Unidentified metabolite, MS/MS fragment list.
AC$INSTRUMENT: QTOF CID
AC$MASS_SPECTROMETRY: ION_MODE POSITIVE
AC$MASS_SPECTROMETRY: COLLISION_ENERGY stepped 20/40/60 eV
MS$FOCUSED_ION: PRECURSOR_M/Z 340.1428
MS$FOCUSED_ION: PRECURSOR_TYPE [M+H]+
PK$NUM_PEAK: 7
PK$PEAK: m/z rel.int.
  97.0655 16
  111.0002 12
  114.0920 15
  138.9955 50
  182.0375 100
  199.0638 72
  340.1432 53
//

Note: [M+H]+ assumed; M = 340.1428 - 1.0073 = 339.1355 Da.
formula_candidates=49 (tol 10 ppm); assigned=C16H22ClN3O3; error=+1.6 ppm; rdbe=7
Observed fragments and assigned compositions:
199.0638 C9H12ClN2O+, loss of C7H11NO2
182.0375 C9H9ClNO+, loss of C7H14N2O2
138.9955 C7H4ClO+, loss of C9H19N3O2
114.0920 C6H12NO+, loss of C10H11ClN2O2
111.0002 C6H4Cl+, loss of C10H19N3O3
97.0655 C6H9O+, loss of C10H14ClN3O2
Portions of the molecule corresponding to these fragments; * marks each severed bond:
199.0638 *NCCNC(=O)c1ccc(Cl)cc1
182.0375 *CCNC(=O)c1ccc(Cl)cc1
138.9955 *C(=O)c1ccc(Cl)cc1
114.0920 *C(N)C1CCOCC1
Note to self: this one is NC(C(=O)NCCNC(=O)c1ccc(Cl)cc1)C1CCOCC1, C16H22ClN3O3.
